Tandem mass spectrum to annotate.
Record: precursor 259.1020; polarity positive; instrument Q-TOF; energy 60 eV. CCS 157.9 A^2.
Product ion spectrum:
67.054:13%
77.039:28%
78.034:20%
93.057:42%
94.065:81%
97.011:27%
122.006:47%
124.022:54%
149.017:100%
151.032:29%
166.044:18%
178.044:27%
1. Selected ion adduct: [M+H]+
2. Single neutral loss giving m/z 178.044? C5H7N
3. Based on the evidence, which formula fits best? C13H14N4S
4. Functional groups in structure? aniline nitrogen, thiophene, pyrimidine
5. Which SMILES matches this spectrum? Cc1cc2c(NCCc3ccc[nH]3)ncnc2s1
